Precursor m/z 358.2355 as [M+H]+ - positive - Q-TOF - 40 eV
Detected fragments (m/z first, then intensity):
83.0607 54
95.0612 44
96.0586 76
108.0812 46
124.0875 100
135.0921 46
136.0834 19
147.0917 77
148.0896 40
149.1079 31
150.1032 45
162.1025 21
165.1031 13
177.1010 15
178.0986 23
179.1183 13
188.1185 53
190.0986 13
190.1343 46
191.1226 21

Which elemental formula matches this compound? C18H27N7O
Translate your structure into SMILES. CCn1nnc(C)c1CNC1CCC(=O)N(C2CC2)C1c1nccn1C
